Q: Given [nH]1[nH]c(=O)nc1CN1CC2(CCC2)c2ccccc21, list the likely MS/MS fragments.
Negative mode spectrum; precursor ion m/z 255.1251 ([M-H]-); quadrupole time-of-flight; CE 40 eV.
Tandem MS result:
- intense (over 30%): 97.0272, 98.0348, 130.0657, 227.0936
- moderate (5 to 30%): 128.0503, 158.0969
